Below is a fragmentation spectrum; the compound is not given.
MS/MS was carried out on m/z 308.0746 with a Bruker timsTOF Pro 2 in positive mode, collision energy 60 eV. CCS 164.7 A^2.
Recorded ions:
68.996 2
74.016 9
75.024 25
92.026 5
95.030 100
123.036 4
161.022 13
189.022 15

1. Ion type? [M+H]+
2. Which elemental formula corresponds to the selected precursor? C12H13F3NO5+
3. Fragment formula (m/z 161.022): C7H4F3O+
4. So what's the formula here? C12H12F3NO5
5. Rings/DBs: 6
6. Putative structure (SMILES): CC(O)(CNC(=O)c1cccc(OC(F)(F)F)c1)C(=O)O
